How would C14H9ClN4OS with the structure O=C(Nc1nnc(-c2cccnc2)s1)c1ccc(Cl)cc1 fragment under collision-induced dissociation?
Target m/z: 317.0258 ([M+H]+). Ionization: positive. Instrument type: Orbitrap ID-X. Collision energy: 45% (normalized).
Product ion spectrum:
[79.0207, 2.7] [79.0413, 2.5] [C5H5N+] [96.0441, 2.4] [105.0443, 41.7] [120.0551, 6.2] [121.0392, 32.5] [123.0132, 11.4] [124.0211, 24.5] [137.0164, 10.6] [138.9941, 100.0] [C7H4ClO+]
[149.0449, 2.6] [178.0306, 2.9] [C7H6N4S+] [179.0381, 3.2] [C7H7N4S+] [180.0222, 9.5] [205.0178, 4.5] [C8H5N4OS+] [215.0368, 7.2] [258.0427, 27.4] [317.0258, 79.9] [C14H10ClN4OS+]
